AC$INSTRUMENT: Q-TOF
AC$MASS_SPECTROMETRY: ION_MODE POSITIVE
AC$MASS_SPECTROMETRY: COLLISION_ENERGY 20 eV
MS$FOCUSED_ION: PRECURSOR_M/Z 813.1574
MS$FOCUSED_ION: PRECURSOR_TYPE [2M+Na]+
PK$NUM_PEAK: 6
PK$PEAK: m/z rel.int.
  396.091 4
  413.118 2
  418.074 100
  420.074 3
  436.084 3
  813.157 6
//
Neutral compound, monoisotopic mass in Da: 395.0839. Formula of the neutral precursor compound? C18H18FNO6S.
